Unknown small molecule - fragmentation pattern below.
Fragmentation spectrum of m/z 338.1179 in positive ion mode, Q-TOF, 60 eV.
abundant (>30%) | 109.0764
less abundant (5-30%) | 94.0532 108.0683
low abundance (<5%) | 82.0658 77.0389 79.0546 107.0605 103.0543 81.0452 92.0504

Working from [M+H]+: M = 338.1179 - 1.0073 = 337.1106 Da.
Entry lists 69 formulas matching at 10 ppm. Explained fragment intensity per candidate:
C16H15N7S -1.0 ppm, 100%
C17H21Cl2N3 -1.9 ppm, 100%
C15H19N3O4S +3.0 ppm, 100%
The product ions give C15H19N3O4S and C16H15N7S the same support; formula: C15H19N3O4S (+3.0 ppm, RDBE 8).
Fragment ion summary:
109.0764 C6H9N2+, loss of C9H11NO4S
108.0683 C6H8N2+, loss of C9H12NO4S
94.0532 C5H6N2+, loss of C10H14NO4S
77.0389 C6H5+, loss of C9H15N3O4S; phenyl
Name: 3-{[(3-ethyl-1H-pyrazol-5-yl)methyl]sulfamoyl}-4,5-dimethylbenzoic acid; Formula: C15H19N3O4S; SMILES: CCc1cc(CNS(=O)(=O)c2cc(C(=O)O)cc(C)c2C)[nH]n1
